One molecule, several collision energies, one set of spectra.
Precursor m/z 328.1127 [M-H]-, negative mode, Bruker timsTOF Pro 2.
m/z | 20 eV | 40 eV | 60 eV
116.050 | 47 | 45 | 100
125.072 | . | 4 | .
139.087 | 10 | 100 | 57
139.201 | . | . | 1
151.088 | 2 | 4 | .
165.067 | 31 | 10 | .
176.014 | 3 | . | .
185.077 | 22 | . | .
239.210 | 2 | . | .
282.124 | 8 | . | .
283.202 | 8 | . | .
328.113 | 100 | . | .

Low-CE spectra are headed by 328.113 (C17H18N3O2S-); high-CE spectra are headed by 116.050 (C8H6N-).
Exercise: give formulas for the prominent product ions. 185.077 C8H13N2OS-, 165.067 C8H9N2O2-, 139.087 C7H11N2O-, 116.050 C8H6N-
MolecularFormula: C17H19N3O2S
Give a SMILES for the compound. O=C(NCC1CC1)C1CSCN1C(=O)c1c[nH]c2ccccc12
